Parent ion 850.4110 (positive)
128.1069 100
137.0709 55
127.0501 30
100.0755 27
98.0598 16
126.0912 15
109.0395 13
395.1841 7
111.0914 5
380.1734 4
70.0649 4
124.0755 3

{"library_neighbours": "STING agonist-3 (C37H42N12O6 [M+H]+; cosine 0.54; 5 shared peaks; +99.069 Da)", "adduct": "[M+H]+", "formula": "C42H51N13O7", "smiles": "CCn1nc(C)cc1C(=O)Nc1nc2cc(C(N)=O)cc(OC)c2n1CC=CCn1c(NC(=O)c2cc(C)nn2CC)nc2cc(C(N)=O)cc(OCCCN3CCOCC3)c21", "name": "diABZI STING agonist-1", "instrument": "Orbitrap ID-X", "collision_energy": "stepped or merged NCE 20/30/60"}
